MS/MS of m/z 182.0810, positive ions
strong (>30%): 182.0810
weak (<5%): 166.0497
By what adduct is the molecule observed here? [M+H]+
What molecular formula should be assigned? C9H11NO3
Hydrogen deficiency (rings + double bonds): 5
Annotated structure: CCc1cc(C(=O)O)cn(C)c1=O
Instrument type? Orbitrap ID-X
Collision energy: NCE 20
